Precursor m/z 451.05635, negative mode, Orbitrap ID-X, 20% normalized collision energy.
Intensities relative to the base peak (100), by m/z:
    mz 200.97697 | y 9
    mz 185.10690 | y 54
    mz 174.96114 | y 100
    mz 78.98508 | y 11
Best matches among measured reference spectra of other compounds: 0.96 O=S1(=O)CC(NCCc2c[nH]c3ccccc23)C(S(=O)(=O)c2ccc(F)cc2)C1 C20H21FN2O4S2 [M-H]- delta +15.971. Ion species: [M-H]-. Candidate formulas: C12H14ClF5N6O5 (+0.4 ppm), C11H23ClFN6O4PS2 (+0.9 ppm), C20H21ClN2O4S2 (+1.1 ppm), C10H13F5N8O5S (-3.0 ppm); 208 CHNOPSFCl formulas within 5 ppm. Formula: C20H21ClN2O4S2. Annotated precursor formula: C20H20ClN2O4S2-. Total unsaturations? 11. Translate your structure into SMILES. O=S1(=O)CC(NCCc2c[nH]c3ccccc23)C(S(=O)(=O)c2ccc(Cl)cc2)C1.
